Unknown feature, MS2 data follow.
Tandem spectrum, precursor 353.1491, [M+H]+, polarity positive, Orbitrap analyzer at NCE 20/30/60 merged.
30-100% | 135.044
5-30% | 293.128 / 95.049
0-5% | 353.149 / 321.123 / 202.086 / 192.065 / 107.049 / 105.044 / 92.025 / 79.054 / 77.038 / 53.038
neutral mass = 352.1423
precursor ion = C20H21N2O4+
fragments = 293.128 C18H17N2O2+; 135.044 C8H7O2+; 95.049 C6H7O+; 79.054 C6H7+; 77.038 C6H5+
diagnostic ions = 135.044 = methylenedioxybenzyl or methoxybenzoyl; 77.038 = phenyl
formula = C20H20N2O4
rdbe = 12
groups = ester, amide, methoxy, benzene ring, indole
smiles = COC(=O)C(Cc1c[nH]c2ccccc12)NC(=O)c1ccccc1OC
